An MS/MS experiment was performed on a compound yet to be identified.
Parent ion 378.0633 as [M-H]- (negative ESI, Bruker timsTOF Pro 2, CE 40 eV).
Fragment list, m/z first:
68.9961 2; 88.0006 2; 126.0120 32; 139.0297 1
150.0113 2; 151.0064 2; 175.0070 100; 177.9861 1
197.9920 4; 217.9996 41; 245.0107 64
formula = C18H13ClF3N3O
smiles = Cc1ccccc1NC(=O)c1cnn(-c2ccc(Cl)cc2)c1C(F)(F)F
